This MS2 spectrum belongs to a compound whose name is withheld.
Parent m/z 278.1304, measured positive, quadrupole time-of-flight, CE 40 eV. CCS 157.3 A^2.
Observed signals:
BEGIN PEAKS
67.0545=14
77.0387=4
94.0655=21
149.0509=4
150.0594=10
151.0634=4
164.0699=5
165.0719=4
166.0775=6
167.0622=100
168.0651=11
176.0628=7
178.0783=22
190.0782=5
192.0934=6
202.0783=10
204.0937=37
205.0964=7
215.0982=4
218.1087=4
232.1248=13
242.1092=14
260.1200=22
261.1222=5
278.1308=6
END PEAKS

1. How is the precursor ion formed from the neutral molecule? [M+H]+
2. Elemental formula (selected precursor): C14H17FN3O2+
3. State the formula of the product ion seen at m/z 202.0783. C11H9FN3+
4. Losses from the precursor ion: H2O (water) to 260.1200, H4O2 (two waters) to 242.1092, CH2O2 (formic acid (or H2O + CO)) to 232.1248
5. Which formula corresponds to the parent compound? C14H16FN3O2
6. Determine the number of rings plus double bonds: 8
7. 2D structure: C1CCC(C(=O)O)CN1c1nc2c(F)cccc2n1C
8. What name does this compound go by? 1-(4-fluoro-1-methyl-1H-1,3-benzodiazol-2-yl)piperidine-3-carboxylic acid
